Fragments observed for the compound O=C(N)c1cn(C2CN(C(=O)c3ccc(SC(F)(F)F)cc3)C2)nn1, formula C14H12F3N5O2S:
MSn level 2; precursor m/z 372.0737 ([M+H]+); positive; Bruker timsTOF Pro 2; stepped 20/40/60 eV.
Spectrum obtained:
30-100%	204.994 [C8H4F3OS+]
5-30%	95.030, 127.002, 135.999, 176.999 [C7H4F3S+], 206.991, 260.035 [C11H9F3NOS+]
0-5%	108.004, 145.027, 156.993
